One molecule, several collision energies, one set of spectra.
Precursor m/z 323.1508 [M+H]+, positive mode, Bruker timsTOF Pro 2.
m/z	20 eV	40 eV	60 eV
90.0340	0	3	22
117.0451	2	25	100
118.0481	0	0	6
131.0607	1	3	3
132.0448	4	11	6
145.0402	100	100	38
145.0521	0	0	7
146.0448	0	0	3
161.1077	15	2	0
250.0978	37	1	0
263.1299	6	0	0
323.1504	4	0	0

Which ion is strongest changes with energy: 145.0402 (C8H5N2O+) at the low end, 117.0451 (C7H5N2+) at the high end.
1. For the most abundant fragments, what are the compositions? 250.0978 C15H12N3O+, 161.1077 C10H13N2+, 145.0402 C8H5N2O+, 132.0448 C8H6NO+, 117.0451 C7H5N2+, 90.0340 C6H4N+
2. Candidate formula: C18H18N4O2
3. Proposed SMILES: CC(=O)N(C)Cc1ccccc1NC(=O)c1ccc2[nH]cnc2c1
4. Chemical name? N-{2-[(N-methylacetamido)methyl]phenyl}-1H-1,3-benzodiazole-5-carboxamide
